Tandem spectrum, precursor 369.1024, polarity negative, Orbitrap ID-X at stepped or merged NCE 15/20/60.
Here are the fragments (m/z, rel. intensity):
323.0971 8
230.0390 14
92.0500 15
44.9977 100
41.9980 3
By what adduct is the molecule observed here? [M+HCOO]-. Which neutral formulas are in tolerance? C17H16N4OS (-0.9 ppm), C10H19F3O8 (+3.1 ppm), C11H18ClF5N2O (+4.4 ppm); 31 CHNOPSFCl formulas within 5 ppm. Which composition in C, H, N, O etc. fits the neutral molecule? C17H16N4OS. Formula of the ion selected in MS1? C18H17N4O3S-. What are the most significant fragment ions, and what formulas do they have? 323.0971 C17H15N4OS-, 230.0390 C11H8N3OS-, 92.0500 C6H6N-. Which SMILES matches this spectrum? O=C(NCCc1csc(-c2ccccn2)n1)Nc1ccccc1.
